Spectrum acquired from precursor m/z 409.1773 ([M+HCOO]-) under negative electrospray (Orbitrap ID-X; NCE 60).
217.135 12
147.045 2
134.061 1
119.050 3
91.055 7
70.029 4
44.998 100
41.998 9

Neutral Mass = 364.1787
Formula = C22H24N2O3
Precursor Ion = C23H25N2O5-
Diagnostic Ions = 41.998 = cyanate
Groups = amide; benzene ring; piperidine
Smiles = c1cccc(C)c1C(=O)NC1CCN(C(=O)C2COc3ccccc32)CC1
